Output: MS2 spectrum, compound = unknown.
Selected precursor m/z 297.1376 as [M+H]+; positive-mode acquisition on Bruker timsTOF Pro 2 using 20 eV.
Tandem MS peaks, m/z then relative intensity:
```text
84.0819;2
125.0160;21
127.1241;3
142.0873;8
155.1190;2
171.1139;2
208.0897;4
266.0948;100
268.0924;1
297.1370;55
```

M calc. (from [M+H]+): 297.1376 - 1.0073 = 296.1303 Da
28 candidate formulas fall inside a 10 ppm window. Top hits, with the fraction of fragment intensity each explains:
C10H18F2N4O4 +2.4 ppm, 97%
C15H21ClN2O2 +3.9 ppm, 99%
C14H21N2O3P +4.5 ppm, 99%
C13H17FN4O3 +6.3 ppm, 99%
Spectrum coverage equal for C15H21ClN2O2 and C14H21N2O3P. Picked C15H21ClN2O2, +3.9 ppm, RDBE 6.
The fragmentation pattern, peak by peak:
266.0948 C14H17ClNO2+, loss of methylamine (CH5N)
208.0897 C12H15ClN+, loss of C3H7NO2
142.0873 C7H12NO2+, loss of C8H10ClN
127.1241 C7H15N2+, loss of C8H7ClO2
125.0160 C7H6Cl+, loss of C8H16N2O2; chlorobenzyl
Candidate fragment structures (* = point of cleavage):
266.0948 *CC1CCCN1C(=O)COCc1ccccc1Cl
125.0160 *Cc1ccccc1Cl
Note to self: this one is CNCC1CCCN1C(=O)COCc1ccccc1Cl, C15H21ClN2O2.
